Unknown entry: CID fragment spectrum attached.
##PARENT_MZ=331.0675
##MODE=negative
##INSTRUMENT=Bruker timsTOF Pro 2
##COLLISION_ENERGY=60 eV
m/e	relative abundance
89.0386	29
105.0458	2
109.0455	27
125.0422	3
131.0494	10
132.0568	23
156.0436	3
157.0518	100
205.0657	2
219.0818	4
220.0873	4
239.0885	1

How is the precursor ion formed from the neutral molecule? [M-H]-. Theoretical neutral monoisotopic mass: 332.0743. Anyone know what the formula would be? C15H13FN4O2S. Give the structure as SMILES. Cc1ccc(S(=O)(=O)Nc2cnccc2-n2cccn2)c(F)c1.
